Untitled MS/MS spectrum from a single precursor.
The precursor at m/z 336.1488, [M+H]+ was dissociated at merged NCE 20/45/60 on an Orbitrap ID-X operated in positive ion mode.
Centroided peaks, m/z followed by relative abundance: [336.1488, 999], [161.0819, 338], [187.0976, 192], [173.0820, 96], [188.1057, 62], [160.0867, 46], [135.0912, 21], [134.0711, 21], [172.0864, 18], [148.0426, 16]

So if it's [M+H]+, the molecule itself is 336.1488 - 1.0073 = 335.1415 Da.
23 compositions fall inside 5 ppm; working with C15H21N5O2S (-0.2 ppm; RDBE 8).
Fragment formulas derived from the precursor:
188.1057 C10H12N4+, loss of C5H10NO2S
187.0976 C10H11N4+, loss of C5H11NO2S
173.0820 C9H9N4+, loss of C6H13NO2S
161.0819 C8H9N4+, loss of C7H13NO2S
160.0867 C9H10N3+, loss of C6H12N2O2S
Matched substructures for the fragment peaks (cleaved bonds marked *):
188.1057 *C1CN(c2ncnc3cc(C)[nH]c23)C1
187.0976 *C1CN(c2ncnc3cc(C)[nH]c23)C1
The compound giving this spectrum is N-methyl-N-[(1-{6-methyl-5H-pyrrolo[3,2-d]pyrimidin-4-yl}azetidin-3-yl)methyl]cyclopropanesulfonamide, C15H21N5O2S, SMILES Cc1cc2ncnc(N3CC(CN(C)S(=O)(=O)C4CC4)C3)c2[nH]1.
